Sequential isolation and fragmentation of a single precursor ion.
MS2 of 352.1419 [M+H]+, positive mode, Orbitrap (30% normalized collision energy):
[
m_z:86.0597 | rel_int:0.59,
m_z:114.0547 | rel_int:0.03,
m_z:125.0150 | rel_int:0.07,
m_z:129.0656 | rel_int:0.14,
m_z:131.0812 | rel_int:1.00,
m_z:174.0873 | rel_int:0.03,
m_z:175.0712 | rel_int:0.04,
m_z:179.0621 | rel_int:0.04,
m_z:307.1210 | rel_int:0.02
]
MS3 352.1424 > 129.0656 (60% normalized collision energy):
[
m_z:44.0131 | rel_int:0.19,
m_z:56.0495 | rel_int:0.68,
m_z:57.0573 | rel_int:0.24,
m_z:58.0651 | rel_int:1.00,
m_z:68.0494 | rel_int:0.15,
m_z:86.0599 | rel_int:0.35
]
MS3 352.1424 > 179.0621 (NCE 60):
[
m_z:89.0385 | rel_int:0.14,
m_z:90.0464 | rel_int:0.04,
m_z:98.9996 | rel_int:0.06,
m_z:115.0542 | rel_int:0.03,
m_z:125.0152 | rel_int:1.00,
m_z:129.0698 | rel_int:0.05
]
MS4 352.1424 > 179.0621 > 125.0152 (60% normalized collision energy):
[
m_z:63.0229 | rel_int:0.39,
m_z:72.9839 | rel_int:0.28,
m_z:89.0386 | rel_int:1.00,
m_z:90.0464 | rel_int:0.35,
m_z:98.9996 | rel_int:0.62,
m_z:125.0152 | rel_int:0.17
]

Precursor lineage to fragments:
C17H23ClN3O3+ -(C12H14ClNO)-> C5H9N2O2+
C17H23ClN3O3+ -(C6H11N3O3)-> C11H12Cl+ -(C4H6)-> C7H6Cl+
Question: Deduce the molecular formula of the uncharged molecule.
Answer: C17H22ClN3O3
Question: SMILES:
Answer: NC(=O)C1CN(C(=O)NCC2(c3ccc(Cl)cc3)CCC2)CCO1
